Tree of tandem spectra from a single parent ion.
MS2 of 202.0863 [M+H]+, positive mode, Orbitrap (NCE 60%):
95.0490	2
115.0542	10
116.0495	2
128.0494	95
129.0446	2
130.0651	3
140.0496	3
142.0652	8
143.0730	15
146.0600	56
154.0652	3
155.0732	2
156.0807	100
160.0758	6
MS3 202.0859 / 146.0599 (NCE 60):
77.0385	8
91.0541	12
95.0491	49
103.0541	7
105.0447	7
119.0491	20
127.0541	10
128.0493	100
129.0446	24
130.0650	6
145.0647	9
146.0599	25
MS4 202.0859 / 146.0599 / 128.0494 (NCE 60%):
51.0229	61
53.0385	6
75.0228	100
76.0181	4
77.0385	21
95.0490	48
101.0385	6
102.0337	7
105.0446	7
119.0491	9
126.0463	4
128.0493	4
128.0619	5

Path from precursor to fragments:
C12H12NO2+, minus C3H4O gives C9H8NO+, minus H2O gives C9H6N+
1. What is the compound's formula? C12H11NO2
2. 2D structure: O=C(O)CCc1ccc2ccccc2n1
3. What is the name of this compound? 2-quinolinepropanoic acid
